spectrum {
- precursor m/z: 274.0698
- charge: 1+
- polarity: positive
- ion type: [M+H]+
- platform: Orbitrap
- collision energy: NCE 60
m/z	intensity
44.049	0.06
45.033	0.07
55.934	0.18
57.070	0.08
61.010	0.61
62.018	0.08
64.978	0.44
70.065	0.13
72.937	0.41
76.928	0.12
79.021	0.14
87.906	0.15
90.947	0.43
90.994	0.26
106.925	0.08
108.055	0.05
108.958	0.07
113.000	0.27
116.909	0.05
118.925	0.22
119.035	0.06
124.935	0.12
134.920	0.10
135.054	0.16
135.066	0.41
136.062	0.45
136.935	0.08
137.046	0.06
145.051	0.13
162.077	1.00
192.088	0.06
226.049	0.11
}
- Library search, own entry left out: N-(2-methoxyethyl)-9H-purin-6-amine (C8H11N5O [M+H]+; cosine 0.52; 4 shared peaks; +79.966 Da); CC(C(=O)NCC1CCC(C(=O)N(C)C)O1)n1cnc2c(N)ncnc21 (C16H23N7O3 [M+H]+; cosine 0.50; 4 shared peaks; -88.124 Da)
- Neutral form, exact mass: 273.0627
- Formulas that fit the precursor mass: C8H12N5O4P (-0.6 ppm), C7H16NO8P (+4.3 ppm), C14H11NO5 (-4.4 ppm), C18H11NS (+4.8 ppm); 15 CHNOPSFCl formulas within 5 ppm
- Formula: C8H12N5O4P
